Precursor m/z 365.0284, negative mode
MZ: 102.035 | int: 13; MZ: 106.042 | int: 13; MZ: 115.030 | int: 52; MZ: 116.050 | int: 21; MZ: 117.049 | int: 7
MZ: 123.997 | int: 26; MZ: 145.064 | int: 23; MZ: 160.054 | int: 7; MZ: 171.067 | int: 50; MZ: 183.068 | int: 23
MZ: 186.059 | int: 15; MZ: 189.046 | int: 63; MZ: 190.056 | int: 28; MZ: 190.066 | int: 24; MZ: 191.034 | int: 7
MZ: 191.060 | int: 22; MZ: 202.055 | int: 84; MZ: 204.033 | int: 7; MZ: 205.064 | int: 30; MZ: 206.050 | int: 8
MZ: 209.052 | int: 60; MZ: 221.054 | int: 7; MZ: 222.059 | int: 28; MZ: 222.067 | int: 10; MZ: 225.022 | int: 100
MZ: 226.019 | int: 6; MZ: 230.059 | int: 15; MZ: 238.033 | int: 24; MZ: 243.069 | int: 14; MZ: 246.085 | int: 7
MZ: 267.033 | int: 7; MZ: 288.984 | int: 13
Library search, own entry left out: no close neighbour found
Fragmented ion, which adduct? [M-H]-
Molecular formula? C15H12ClFN4O2S
Can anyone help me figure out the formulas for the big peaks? 171.067 C9H7N4-
If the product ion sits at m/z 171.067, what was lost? C6H4ClFO2S
How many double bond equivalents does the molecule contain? 11
List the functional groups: aniline nitrogen, sulfonamide, benzene ring, aryl fluoride, aryl chloride
Tentative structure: Cc1nc(-c2cccc(NS(=O)(=O)c3c(F)cccc3Cl)c2)n[nH]1
State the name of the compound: 2-chloro-6-fluoro-N-[3-(5-methyl-1H-1,2,4-triazol-3-yl)phenyl]benzene-1-sulfonamide
Instrument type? Bruker timsTOF Pro 2
Which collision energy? 60 eV
Collision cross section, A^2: 251.7
